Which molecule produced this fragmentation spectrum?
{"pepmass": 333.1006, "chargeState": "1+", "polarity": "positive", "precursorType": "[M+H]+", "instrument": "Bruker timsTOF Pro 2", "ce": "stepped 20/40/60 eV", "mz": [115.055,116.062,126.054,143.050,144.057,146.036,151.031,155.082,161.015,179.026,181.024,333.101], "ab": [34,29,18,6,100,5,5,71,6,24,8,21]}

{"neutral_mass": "332.0928", "formula": "C17H17ClN2O3", "smiles": "O=C(C1CC1c1cccc(Cl)c1)N1CC(c2cc(CO)on2)C1"}
